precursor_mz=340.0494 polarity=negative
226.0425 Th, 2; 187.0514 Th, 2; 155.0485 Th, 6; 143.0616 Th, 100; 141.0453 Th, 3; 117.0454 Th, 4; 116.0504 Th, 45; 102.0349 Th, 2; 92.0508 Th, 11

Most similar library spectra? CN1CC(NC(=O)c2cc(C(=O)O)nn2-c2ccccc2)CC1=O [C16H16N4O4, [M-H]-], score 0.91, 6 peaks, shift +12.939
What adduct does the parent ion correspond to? [M-H]-
Formula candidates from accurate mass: C17H12ClN3O3 (-0.1 ppm), C10H8F5N5O3 (+5.7 ppm), C17H12ClF4N (-8.1 ppm); 99 CHNOPSFCl formulas within 10 ppm
Which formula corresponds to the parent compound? C17H12ClN3O3
Peak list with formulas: 143.0616 C9H7N2-; 92.0508 C6H6N-
Ring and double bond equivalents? 13
Report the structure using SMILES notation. O=C(O)c1cc(C(=O)Nc2ccccc2Cl)n(-c2ccccc2)n1
Instrument: Bruker timsTOF Pro 2
Which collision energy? 40 eV
Collision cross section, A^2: 176.3
